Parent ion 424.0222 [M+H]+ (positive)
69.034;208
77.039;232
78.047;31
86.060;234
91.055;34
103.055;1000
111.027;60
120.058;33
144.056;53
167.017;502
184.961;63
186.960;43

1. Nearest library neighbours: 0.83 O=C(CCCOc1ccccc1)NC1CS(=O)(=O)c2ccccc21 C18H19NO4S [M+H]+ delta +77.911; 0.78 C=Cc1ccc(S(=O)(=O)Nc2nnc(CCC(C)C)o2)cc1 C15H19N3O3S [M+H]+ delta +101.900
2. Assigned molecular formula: C18H18BrNO4S
3. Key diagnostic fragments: 91.055 = benzyl/tropylium; 77.039 = phenyl
4. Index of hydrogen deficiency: 10
5. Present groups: amide; sulfone; benzene ring; aryl bromide
6. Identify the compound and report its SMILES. c1ccc(Br)c(OCCCC(=O)NC2CS(=O)(=O)c3ccccc32)c1
7. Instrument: Bruker timsTOF Pro 2
8. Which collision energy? 60 eV
9. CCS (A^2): 189.6
